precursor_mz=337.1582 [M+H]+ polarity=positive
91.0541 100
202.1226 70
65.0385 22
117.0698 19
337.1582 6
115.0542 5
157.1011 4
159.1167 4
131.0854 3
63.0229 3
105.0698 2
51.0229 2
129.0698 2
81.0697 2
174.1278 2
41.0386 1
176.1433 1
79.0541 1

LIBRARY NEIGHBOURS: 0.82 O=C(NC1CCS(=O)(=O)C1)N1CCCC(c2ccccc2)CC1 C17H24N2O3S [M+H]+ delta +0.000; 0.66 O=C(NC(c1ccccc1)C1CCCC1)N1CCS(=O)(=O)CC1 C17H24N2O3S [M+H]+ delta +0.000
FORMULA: C17H24N2O3S
PRECURSOR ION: C17H25N2O3S+
FRAGMENTS: 202.1226 C13H16NO+, 91.0541 C7H7+, 65.0385 C5H5+
DIAGNOSTIC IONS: 91.0541 = benzyl/tropylium
SMILES: O=C(NC1CCS(=O)(=O)C1)N1CCC(Cc2ccccc2)CC1
NAME: 4-benzyl-N-(1,1-dioxo-1lambda6-thiolan-3-yl)piperidine-1-carboxamide
INSTRUMENT: Orbitrap ID-X, MSn scans merged into one pseudo-MS2
COLLISION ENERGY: merged NCE 15/20/40/60
